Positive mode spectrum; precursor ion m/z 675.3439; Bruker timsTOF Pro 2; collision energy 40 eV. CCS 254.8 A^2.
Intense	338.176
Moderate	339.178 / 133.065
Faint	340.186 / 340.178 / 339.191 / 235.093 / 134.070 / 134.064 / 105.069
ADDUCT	[2M+H]+
NEUTRAL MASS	337.1678
FORMULA	C21H23NO3
SMILES	Cc1ccc(C(=O)N2CCC(c3ccccc3C(=O)O)CC2)cc1C
